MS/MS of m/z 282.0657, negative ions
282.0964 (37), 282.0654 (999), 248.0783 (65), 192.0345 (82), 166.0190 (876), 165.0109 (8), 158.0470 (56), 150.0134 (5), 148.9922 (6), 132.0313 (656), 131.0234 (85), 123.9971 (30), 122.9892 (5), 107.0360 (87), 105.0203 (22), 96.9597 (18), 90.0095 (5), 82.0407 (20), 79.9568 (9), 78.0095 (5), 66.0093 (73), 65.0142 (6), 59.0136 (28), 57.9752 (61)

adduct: [M-H]-
candidate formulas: C5H13F4N5O2S (+1.3 ppm), C9H17NO7S (+1.4 ppm), C10H13N5O3S (-3.3 ppm); 16 CHNOPSFCl formulas within 5 ppm
formula: C10H13N5O3S
precursor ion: C10H12N5O3S-
groups: alcohol, thiol, imidazole, pyrimidine
smiles: Nc1nc(S)c2ncn(C3CC(O)C(CO)O3)c2n1
instrument: Orbitrap ID-X
collision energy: merged NCE 20/30/60
